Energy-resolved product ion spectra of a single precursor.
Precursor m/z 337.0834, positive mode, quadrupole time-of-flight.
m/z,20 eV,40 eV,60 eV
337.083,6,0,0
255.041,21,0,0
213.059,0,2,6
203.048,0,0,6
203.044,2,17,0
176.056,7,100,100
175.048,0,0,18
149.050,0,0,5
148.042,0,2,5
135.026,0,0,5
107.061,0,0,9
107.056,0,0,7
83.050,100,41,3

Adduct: [M+H]+
Fragments: 255.041 C8H10F3N2O2S+, 203.044 C8H6F3N2O+, 175.048 C7H6F3N2+, 83.050 C5H7O+
Formula: C13H15F3N2O3S
Smiles: FC(F)(F)c1ccc(NS(C)(=O)=O)c(NC(=O)C2CCC2)c1
